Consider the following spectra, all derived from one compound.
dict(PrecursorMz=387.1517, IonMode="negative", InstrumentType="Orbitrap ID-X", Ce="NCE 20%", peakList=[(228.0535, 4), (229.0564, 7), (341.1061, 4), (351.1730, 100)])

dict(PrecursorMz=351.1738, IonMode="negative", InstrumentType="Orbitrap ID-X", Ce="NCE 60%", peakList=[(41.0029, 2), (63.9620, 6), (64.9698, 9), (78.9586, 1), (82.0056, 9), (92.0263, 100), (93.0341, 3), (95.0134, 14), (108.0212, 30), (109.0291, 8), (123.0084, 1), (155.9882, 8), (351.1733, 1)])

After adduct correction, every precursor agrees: 352.1823 from 387.1517 as [M+Cl]-; 352.1811 from 351.1738 as [M-H]-.
Formula: C18H28N2O3S
Class: Benzenesulfonamides
Smiles: CC1CCN(CCC2CCCN2S(=O)(=O)c2cccc(O)c2)CC1
